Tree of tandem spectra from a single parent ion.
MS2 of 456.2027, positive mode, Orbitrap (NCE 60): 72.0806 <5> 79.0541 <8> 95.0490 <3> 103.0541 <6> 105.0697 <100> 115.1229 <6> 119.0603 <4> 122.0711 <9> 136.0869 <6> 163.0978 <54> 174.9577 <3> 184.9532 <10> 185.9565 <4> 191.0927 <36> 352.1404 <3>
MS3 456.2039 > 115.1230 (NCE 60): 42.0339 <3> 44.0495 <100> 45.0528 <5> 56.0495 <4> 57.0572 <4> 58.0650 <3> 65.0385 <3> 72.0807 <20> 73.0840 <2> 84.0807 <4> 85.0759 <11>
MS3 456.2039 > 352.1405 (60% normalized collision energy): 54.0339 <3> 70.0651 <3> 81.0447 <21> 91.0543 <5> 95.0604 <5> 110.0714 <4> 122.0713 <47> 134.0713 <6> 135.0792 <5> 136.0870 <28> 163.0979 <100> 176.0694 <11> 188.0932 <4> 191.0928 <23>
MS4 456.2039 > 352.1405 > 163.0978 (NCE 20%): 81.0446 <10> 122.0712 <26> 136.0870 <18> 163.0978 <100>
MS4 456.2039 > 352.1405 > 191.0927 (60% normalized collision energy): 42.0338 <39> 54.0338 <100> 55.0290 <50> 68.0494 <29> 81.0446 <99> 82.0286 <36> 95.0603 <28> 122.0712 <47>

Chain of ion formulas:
C26H26N5O3+ -(C8H8)-> C18H18N5O3+
{"adduct": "[M+H]+", "formula": "C26H25N5O3", "smiles": "Cc1c(C)n2c3c(=O)n(CC(=O)c4ccccc4)c(=O)n(C)c3nc2n1C(C)c1ccccc1"}
